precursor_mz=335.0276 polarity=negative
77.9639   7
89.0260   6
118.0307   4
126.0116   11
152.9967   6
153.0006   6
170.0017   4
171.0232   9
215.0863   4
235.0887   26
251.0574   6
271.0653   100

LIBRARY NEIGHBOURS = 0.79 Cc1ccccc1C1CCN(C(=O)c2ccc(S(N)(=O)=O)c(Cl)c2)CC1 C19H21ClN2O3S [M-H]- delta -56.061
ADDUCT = [M-H]-
NEUTRAL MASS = 336.0347
FORMULA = C12H14ClFN2O4S
NAME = 2-chloro-4-[2-(fluoromethyl)morpholine-4-carbonyl]benzene-1-sulfonamide
SMILES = NS(=O)(=O)c1ccc(C(=O)N2CCOC(CF)C2)cc1Cl
INSTRUMENT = Bruker timsTOF Pro 2
COLLISION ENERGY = 40 eV
CCS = 186.6
